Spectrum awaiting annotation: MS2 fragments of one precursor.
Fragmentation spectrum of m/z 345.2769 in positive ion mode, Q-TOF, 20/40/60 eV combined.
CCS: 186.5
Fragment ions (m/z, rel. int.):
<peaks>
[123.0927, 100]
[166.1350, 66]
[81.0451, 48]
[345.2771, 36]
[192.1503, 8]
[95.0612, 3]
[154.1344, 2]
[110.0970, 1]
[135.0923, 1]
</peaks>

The [M+H]+ assignment implies a neutral mass of 345.2769 - 1.0073 = 344.2696 Da.
Within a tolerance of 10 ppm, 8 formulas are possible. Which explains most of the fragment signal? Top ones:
C16H33FN6O -1.1 ppm, 96%
C19H32N6 +2.3 ppm, 100%
C16H36N6S -7.5 ppm, 96%
Since C19H32N6 explains more fragment intensity than any rival, it was chosen (+2.3 ppm, RDBE 7).
Consistent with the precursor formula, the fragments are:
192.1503 C11H18N3+, loss of C8H15N3
166.1350 C9H16N3+, loss of C10H17N3
123.0927 C7H11N2+, loss of C12H22N4
95.0612 C5H7N2+, loss of C14H26N4
81.0451 C4H5N2+, loss of C15H28N4
Here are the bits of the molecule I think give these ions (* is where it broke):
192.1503 *CC1CCCN(C)C1c1cnn(C)c1
166.1350 *CN(C)Cc1nccn1C(C)C
123.0927 *Cc1nccn1C(C)C
81.0451 *c1cnn(C)c1
Our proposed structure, C1(c2cnn(C)c2)C(CN(C)Cc2nccn2C(C)C)CCCN1C, matches the formula C19H32N6.
